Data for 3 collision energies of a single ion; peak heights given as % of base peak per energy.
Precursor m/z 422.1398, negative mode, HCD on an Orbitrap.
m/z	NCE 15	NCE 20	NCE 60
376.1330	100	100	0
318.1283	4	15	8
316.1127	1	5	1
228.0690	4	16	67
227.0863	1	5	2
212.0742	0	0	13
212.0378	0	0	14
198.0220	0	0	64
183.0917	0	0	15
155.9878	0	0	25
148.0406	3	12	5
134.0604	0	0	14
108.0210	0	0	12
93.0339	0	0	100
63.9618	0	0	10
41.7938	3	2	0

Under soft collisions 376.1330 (C18H22N3O4S-) leads; under hard collisions 93.0339 (C6H5O-) leads.
Note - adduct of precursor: [M+HCOO]-
Which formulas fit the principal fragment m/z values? 376.1330 C18H22N3O4S-, 318.1283 C16H20N3O2S-, 228.0690 C10H14NO3S-, 212.0742 C10H14NO2S-, 212.0378 C9H10NO3S-, 198.0220 C8H8NO3S-, 148.0406 C8H6NO2-, 134.0604 C8H8NO-
Provide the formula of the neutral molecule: C18H23N3O4S
Elucidated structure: CCC(C)NS(=O)(=O)c1ccc(OCC(=O)NCc2ccncc2)cc1
Compound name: 2-[4-(butan-2-ylsulfamoyl)phenoxy]-N-(pyridin-4-ylmethyl)acetamide
